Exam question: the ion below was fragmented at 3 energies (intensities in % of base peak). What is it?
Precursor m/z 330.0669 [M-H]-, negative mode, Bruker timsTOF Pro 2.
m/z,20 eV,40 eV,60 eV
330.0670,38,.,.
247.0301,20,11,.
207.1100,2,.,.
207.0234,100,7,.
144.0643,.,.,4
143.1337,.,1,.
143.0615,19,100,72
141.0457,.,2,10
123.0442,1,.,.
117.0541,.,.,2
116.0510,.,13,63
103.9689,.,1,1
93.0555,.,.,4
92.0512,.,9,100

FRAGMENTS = 207.0234 C9H7N2O2S-, 143.0615 C9H7N2-
FORMULA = C14H13N5O3S
SMILES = O=S(=O)(Nc1noc(C2CC2)n1)c1cnn(-c2ccccc2)c1
